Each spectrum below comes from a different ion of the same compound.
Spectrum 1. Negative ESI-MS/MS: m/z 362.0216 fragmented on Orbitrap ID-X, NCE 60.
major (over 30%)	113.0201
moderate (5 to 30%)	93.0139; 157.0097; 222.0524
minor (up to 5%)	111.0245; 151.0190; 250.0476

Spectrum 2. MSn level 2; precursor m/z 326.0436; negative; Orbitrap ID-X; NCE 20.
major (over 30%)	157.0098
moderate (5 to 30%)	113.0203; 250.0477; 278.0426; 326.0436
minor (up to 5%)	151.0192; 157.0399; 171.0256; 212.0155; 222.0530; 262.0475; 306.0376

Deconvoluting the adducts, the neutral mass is 327.0522 from 362.0216 as [M+Cl]-, 327.0509 from 326.0436 as [M-H]-.
What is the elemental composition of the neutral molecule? C15H9F4NO3. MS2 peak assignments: from the [M-H]- precursor, 306.0376 C15H7F3NO3-, 278.0426 C14H7F3NO2-, 113.0203 C6H3F2-. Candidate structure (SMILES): O=C(COC(=O)c1ccc(F)cc1F)Nc1cc(F)cc(F)c1.
